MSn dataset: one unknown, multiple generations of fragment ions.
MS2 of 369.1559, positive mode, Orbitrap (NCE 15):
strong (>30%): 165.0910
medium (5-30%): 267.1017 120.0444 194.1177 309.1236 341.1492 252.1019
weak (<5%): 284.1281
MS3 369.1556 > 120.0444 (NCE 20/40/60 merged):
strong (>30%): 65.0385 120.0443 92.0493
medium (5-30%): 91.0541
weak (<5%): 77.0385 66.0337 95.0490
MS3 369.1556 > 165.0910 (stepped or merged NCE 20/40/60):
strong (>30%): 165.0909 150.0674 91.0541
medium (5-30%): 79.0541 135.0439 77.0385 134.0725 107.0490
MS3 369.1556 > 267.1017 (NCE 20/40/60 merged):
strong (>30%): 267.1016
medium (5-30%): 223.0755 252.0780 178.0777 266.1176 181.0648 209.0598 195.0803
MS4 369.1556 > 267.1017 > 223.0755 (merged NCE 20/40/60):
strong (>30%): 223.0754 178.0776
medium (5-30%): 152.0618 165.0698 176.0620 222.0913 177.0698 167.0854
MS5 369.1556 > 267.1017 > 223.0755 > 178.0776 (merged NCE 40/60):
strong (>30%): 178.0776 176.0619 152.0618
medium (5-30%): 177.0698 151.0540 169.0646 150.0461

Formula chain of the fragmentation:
C19H21N4O4+ -(C9H8N4O2)-> C10H13O2+
adduct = [M+H]+
formula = C19H20N4O4
smiles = COc1ccc(CCNC(=O)Cn2nnc3ccccc3c2=O)cc1OC
